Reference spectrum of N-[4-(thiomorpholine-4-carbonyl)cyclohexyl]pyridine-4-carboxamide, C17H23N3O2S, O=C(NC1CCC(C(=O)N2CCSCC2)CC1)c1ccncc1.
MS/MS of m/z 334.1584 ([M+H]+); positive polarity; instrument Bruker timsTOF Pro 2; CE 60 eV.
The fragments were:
m/z (Th):
76.022; 77.039; 78.034; 79.055; 80.050; 81.070; 95.061; 96.045; 104.054; 106.029; 123.056; 130.032
norm. int.:
14; 8; 100; 49; 60; 79; 37; 12; 43; 78; 83; 7
Collision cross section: 187.2
